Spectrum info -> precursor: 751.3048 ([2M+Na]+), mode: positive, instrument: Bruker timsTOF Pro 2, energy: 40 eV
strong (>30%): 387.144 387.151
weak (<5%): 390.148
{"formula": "C17H24N4O3S"}
